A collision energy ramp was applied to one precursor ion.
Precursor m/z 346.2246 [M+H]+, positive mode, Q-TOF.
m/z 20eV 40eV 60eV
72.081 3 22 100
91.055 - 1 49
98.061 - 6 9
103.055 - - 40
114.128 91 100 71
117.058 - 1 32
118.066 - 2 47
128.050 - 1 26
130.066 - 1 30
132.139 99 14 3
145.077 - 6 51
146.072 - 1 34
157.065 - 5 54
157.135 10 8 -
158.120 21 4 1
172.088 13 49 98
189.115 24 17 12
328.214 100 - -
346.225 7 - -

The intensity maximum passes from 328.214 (C18H26N5O+) at low energy to 72.081 (C4H10N+) at high energy.
fragments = 328.214 C18H26N5O+, 189.115 C10H13N4+, 172.088 C10H10N3+, 158.120 C8H16NO2+, 157.135 C8H17N2O+, 146.072 C8H8N3+, 132.139 C7H18NO+, 130.066 C9H8N+
formula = C18H27N5O2
smiles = CC(NC(=O)N(CC(C)(C)O)C(C)C)c1cccc(-n2cncn2)c1
name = 3-(2-hydroxy-2-methylpropyl)-3-(propan-2-yl)-1-{1-[3-(1H-1,2,4-triazol-1-yl)phenyl]ethyl}urea
